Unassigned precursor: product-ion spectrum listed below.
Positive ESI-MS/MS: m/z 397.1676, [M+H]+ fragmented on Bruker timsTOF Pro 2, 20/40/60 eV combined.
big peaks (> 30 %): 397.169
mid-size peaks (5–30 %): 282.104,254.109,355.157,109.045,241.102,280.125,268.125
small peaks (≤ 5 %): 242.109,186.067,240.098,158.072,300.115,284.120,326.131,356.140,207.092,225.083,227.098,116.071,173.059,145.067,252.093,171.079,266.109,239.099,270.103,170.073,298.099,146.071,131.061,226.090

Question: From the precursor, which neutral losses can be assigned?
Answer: C2H2O (ketene) to 355.157
Question: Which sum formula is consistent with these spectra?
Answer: C21H21FN4O3
Question: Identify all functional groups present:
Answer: amide, benzene ring, imidazole, aryl fluoride
Question: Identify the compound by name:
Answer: 2-[(1-acetylazetidin-3-yl)oxy]-N-{2-[(2-fluorophenyl)methyl]-1H-1,3-benzodiazol-5-yl}acetamide
Question: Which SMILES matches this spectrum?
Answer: c1(Cc2nc3cc(NC(=O)COC4CN(C(C)=O)C4)ccc3[nH]2)ccccc1F
